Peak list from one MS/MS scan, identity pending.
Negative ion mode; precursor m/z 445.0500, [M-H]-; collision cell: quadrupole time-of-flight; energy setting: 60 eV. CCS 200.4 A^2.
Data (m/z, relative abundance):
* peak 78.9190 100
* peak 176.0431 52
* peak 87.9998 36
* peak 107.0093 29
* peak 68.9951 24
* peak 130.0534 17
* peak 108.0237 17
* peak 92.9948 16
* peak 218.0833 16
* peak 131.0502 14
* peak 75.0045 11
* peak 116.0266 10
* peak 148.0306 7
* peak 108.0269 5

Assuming [M-H]-, subtracting the adduct gives 445.0500 + 1.0073 = 446.0573 Da for the neutral.
The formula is C17H18BrF3N4O2 (+1.7 ppm, RDBE 9).
What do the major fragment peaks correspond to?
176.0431 C6H5F3N3-, loss of C11H12BrNO2
131.0502 C9H7O-, loss of C8H10BrF3N4O
78.9190 Br-, loss of C17H17F3N4O2; bromide
68.9951 CF3-, loss of C16H17BrN4O2
Fragments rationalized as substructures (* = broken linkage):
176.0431 *c1nnn(C2CC2)c1C(F)(F)F
131.0502 *c1ccc(CC(*)CO)cc1
68.9951 *C(F)(F)F
Conclusion: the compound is O=C(NCC(CO)Cc1ccc(Br)cc1)c1nnn(C2CC2)c1C(F)(F)F, formula C17H18BrF3N4O2.
